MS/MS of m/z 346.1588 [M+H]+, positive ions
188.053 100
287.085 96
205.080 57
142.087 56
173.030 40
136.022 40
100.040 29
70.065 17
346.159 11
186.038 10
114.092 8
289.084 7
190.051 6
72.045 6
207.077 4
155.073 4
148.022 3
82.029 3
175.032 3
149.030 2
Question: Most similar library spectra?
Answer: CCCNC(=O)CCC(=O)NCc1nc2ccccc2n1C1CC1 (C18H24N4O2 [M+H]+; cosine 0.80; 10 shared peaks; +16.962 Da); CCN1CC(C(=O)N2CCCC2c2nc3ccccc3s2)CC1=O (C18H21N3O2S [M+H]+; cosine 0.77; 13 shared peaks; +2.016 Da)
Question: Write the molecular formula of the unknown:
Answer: C18H23N3O2S
Question: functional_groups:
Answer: amide, benzene ring, pyrrolidine, thiazole
Question: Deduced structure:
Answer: CCCNC(=O)CCC(=O)N1CCCC1c1nc2ccccc2s1
Question: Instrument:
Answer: Bruker timsTOF Pro 2
Question: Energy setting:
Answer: stepped 20/40/60 eV
Question: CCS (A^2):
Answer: 179.2
